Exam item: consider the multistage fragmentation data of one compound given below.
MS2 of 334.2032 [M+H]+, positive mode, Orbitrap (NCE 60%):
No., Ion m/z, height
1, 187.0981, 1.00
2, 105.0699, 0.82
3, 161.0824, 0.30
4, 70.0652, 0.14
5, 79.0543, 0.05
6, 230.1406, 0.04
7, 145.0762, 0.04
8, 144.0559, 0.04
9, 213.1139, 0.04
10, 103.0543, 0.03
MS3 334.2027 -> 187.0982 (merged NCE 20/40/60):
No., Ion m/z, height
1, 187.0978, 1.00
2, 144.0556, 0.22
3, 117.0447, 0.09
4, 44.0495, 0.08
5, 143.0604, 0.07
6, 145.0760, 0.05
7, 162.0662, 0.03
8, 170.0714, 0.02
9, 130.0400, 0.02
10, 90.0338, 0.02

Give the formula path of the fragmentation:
C20H24N5+ -(C10H13N)-> C10H11N4+
1. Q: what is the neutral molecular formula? C20H23N5
2. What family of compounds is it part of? Organoheterocyclic compounds > Diazinanes > Piperazines
3. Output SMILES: CC(Nc1nc(N2CCNCC2)nc2ccccc12)c1ccccc1
